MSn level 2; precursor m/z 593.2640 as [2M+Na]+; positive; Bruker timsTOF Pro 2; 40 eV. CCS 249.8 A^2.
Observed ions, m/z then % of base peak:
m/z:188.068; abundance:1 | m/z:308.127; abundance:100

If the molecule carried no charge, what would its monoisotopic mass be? 285.1365. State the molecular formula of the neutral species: C17H19NO3. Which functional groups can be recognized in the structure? amide; methoxy; benzene ring; furan. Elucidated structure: COC(C(=O)NC1CCCc2occc21)c1ccccc1.
